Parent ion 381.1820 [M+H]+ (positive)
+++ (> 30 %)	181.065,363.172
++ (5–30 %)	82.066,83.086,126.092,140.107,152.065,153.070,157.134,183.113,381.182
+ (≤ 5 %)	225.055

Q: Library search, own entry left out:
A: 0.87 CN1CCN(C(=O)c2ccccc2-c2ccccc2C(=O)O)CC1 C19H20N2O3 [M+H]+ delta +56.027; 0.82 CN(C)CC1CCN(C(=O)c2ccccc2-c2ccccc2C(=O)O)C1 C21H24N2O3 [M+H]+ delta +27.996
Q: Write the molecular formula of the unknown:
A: C22H24N2O4
Q: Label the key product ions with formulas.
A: 363.172 C22H23N2O3+; 183.113 C9H15N2O2+; 181.065 C13H9O+; 153.070 C12H9+; 140.107 C8H14NO+; 126.092 C7H12NO+; 83.086 C6H11+; 82.066 C5H8N+
Q: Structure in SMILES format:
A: CNC(=O)CC1CCN(C(=O)c2ccccc2-c2ccccc2C(=O)O)CC1
Q: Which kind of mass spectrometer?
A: Bruker timsTOF Pro 2
Q: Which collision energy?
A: stepped 20/40/60 eV
Q: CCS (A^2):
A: 190.8
